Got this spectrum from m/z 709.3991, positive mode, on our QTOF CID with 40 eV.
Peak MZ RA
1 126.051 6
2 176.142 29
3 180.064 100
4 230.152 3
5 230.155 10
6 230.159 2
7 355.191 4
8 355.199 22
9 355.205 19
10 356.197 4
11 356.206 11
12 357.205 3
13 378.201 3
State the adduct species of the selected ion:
[2M+H]+
Neutral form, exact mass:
354.1943
Composition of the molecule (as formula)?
C21H26N2O3
Can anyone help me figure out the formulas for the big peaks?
230.155 C15H20NO+; 180.064 C9H10NO3+; 176.142 C12H18N+
Structure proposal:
n1(CCC(=O)N2CCCCC2c2ccc(C)cc2)c(C)cc(O)cc1=O
